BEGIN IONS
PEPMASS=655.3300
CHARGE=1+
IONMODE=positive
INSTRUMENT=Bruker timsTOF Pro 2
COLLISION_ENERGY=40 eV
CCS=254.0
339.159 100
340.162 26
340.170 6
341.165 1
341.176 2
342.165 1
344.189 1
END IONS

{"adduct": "[2M+Na]+", "neutral_mass": "316.1699", "formula": "C17H21FN4O"}
